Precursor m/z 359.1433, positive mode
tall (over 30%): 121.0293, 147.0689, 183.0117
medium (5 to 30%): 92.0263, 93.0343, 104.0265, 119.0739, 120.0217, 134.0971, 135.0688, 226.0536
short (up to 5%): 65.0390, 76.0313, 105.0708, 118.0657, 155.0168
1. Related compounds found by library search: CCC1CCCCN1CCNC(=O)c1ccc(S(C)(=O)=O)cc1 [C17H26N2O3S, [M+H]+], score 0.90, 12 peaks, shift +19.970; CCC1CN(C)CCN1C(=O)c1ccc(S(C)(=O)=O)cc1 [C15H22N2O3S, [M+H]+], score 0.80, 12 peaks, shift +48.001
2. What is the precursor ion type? [M+H]+
3. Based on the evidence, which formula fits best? C19H22N2O3S
4. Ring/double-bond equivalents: 10
5. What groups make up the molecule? amide, sulfone, tertiary amine, benzene ring, piperazine
6. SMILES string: CN1CCN(C(=O)c2ccc(S(C)(=O)=O)cc2)C(c2ccccc2)C1
7. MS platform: Bruker timsTOF Pro 2
8. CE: 60 eV
9. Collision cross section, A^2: 194.6
